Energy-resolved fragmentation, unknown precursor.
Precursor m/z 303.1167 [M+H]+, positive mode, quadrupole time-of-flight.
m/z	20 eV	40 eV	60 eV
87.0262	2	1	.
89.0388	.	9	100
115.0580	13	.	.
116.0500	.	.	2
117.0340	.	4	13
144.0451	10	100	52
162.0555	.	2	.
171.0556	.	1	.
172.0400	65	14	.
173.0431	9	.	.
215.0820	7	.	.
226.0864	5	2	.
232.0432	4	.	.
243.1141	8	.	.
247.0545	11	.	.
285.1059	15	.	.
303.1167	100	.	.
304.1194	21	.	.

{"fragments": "285.1059 C16H17N2OS+, 247.0545 C12H11N2O2S+, 172.0400 C10H6NO2+, 144.0451 C9H6NO+, 115.0580 C6H11S+", "formula": "C16H18N2O2S", "smiles": "CC1(C)CN(C(=O)c2cc3ccccc3c(=O)[nH]2)CCS1"}
